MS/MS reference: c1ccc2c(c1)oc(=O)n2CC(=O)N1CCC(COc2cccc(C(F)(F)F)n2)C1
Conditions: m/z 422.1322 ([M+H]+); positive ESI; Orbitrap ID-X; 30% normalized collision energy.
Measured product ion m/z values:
mass = [148.039, 84.080, 176.034, 259.107, 67.054, 422.132, 247.105, 164.032, 205.061, 193.061, 96.080];
ab = [100, 59, 42, 23, 20, 13, 8, 5, 5, 5, 3];
annotation = ["C8H6NO2+", "C5H10N+", "C9H6NO3+", "C14H15N2O3+", "C5H7+", "C20H19F3N3O4+", "C11H14F3N2O+", "C6H5F3NO+", "C10H9N2O3+", "C9H9N2O3+", "C6H10N+"]
